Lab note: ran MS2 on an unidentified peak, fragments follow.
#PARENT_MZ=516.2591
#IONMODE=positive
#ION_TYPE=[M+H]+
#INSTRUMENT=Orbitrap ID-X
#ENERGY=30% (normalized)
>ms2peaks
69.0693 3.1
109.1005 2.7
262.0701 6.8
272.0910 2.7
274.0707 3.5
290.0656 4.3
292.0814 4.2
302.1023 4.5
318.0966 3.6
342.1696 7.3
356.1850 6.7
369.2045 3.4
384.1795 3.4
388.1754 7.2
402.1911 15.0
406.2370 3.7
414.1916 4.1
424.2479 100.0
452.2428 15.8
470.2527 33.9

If [M+H]+ is correct, the neutral compound is 516.2591 - 1.0073 = 515.2518 Da.
Accurate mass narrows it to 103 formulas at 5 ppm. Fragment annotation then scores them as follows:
C28H37NO8 -0.2 ppm, 100%
C24H33F4N5O3 -0.3 ppm, 98%
C23H34N9O3P -0.8 ppm, 100%
C22H44ClFN3O3PS +0.9 ppm, 99%
Tied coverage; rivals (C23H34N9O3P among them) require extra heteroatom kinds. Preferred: C28H37NO8, -0.2 ppm, RDBE 11.
Interpreting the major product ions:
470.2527 C27H36NO6+, loss of formic acid (or H2O + CO) (CH2O2)
452.2428 C27H34NO5+, loss of CH4O3
424.2479 C26H34NO4+, loss of C2H4O4
402.1911 C22H28NO6+, loss of C6H10O2
388.1754 C21H26NO6+, loss of C7H12O2
356.1850 C21H26NO4+, loss of C7H12O4
342.1696 C20H24NO4+, loss of C8H14O4
302.1023 C16H16NO5+, loss of C12H22O3
262.0701 C13H12NO5+, loss of C15H26O3
Observed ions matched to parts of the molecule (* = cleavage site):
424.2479 *CCC(*)N1Cc2c(cc(O)c3c2OC(C)(CCC=C(C)CCC=C(C)C)C(O)C3)C1=O
Into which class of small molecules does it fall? Organic acids and derivatives > Carboxylic acids and derivatives > Amino acids, peptides, and analogues
Verdict: C(CC=C(C)C)C(C)=CCCC1(C)Oc2c(c(O)cc3c2CN(C(CCC(=O)O)C(=O)O)C3=O)CC1O (formula C28H37NO8).
